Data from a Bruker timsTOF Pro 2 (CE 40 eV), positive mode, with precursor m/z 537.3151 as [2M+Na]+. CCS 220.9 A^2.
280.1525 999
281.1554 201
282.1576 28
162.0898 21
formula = C13H23NO4
fragments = 280.1525 C13H23NNaO4+
rdbe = 3
smiles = CCC(OC)C(=O)N1CCCCC1CCC(=O)O
name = 3-[1-(2-methoxybutanoyl)piperidin-2-yl]propanoic acid
